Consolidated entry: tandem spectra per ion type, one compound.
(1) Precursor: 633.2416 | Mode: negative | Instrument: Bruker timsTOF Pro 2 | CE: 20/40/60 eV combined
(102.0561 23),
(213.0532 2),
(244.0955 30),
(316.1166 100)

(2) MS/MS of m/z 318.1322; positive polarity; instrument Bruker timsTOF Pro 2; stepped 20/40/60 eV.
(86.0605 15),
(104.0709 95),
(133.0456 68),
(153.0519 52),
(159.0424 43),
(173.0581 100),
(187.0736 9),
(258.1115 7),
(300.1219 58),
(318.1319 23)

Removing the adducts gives 317.1244 from 633.2416 as [2M-H]-; 317.1249 from 318.1322 as [M+H]+.
Q: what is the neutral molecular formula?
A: C15H18F3NO3
Q: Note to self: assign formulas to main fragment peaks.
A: from the [2M-H]- precursor, 316.1166 C15H17F3NO3-, 244.0955 C12H13F3NO-, 102.0561 C4H8NO2-
Q: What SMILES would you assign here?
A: CC(CC(=O)N(C)CCC(=O)O)c1cccc(C(F)(F)F)c1
